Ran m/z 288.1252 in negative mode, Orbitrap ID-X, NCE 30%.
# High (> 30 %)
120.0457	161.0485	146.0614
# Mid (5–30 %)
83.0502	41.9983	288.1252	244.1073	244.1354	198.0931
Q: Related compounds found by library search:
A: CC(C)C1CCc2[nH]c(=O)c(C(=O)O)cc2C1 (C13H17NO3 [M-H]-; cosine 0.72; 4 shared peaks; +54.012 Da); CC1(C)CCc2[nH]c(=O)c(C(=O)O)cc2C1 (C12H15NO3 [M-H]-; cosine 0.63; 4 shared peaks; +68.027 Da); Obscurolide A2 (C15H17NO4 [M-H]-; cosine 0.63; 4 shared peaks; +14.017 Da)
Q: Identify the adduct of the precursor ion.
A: [M-H]-
Q: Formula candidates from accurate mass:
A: C11H22F3NO2S (+0.5 ppm), C16H19NO4 (+3.7 ppm), C14H16FN5O (-4.9 ppm); 12 CHNOPSFCl formulas within 5 ppm
Q: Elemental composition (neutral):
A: C16H19NO4
Q: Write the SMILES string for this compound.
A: CCOC1CC2(C1)CC2NC(=O)c1cccc(C(=O)O)c1
